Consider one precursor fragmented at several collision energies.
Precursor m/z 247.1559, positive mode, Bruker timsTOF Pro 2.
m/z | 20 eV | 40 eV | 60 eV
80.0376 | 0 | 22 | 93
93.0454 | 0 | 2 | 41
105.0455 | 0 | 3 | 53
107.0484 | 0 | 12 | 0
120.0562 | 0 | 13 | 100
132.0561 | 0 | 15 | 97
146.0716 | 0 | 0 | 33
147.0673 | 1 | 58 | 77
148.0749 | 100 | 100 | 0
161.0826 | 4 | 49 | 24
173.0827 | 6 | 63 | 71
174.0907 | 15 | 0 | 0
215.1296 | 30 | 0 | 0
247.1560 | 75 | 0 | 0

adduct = [M+H]+
fragments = 215.1296 C12H15N4+; 173.0827 C9H9N4+; 161.0826 C8H9N4+; 147.0673 C7H7N4+; 146.0716 C8H8N3+; 132.0561 C7H6N3+; 120.0562 C6H6N3+
formula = C13H18N4O
smiles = C=CCN(CCOC)c1nccn2nc(C)cc12
